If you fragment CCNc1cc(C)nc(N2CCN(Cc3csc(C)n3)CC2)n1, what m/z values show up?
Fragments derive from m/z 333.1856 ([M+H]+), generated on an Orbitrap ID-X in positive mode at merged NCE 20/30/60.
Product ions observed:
m/z 333.1855 : 0.64 "C16H25N6S+"; 205.1447 : 0.07 "C11H17N4+"; 179.1290 : 1.00 "C9H15N4+"; 177.1133 : 0.03 "C9H13N4+"; 153.1132 : 0.03 "C7H13N4+"; 151.0974 : 0.09 "C7H11N4+"; 112.0212 : 0.12 "C5H6NS+"; 70.9946 : 0.06
